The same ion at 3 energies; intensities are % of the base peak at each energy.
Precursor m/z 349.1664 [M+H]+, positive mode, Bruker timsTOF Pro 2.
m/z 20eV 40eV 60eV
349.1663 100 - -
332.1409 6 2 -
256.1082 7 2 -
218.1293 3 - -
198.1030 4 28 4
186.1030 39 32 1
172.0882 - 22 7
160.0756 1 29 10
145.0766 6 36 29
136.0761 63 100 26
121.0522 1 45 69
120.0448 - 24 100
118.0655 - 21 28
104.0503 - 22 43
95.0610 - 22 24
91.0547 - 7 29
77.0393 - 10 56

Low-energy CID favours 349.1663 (C20H21N4O2+), whereas high-energy CID favours 120.0448 (C7H6NO+).
Fragment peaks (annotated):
198.1030 C12H12N3+, 186.1030 C11H12N3+, 172.0882 C10H10N3+, 160.0756 C10H10NO+, 145.0766 C9H9N2+, 136.0761 C8H10NO+, 120.0448 C7H6NO+, 118.0655 C8H8N+
Write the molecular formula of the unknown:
C20H20N4O2
Enter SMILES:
COc1ccccc1N1CCC(Nc2cnn(-c3ccccc3)c2)C1=O
